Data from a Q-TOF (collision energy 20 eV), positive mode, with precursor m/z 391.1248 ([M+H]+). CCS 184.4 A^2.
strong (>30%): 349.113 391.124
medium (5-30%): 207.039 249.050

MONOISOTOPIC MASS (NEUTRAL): 390.1162. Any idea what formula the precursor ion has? C18H20FN4O3S+. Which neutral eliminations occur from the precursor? C2H2O (ketene) to 349.113. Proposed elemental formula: C18H19FN4O3S. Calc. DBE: 11. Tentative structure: c1ccc(F)c(N(C(C)=O)c2nc(Cn3c(C(C)(C)C)noc3=O)cs2)c1.
